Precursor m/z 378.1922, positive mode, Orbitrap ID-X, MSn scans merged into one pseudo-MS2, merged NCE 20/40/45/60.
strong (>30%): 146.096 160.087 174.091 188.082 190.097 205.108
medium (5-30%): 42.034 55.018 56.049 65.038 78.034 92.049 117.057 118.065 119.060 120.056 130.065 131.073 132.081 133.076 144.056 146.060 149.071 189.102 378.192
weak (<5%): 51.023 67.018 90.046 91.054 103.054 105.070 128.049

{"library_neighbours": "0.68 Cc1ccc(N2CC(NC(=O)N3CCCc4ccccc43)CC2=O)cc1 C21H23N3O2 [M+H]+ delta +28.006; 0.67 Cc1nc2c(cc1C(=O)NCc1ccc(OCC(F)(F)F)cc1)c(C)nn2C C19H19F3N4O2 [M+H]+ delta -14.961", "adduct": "[M+H]+", "candidate_formulas": "C21H23N5O2 (-0.7 ppm), C12H25FN9O2P (-1.0 ppm), C18H27ClF3N3 (+1.0 ppm), C14H29F2NO8 (-3.2 ppm); 29 CHNOPSFCl formulas within 5 ppm", "formula": "C21H23N5O2", "fragments": "205.108 C10H13N4O+; 190.097 C10H12N3O+; 188.082 C10H10N3O+; 174.091 C11H12NO+; 160.087 C9H10N3+; 146.096 C10H12N+; 132.081 C9H10N+; 55.018 C3H3O+", "smiles": "Cc1nc2c(cc1C(=O)NC(C)c1ccc3c(c1)CCC(=O)N3)c(C)nn2C"}
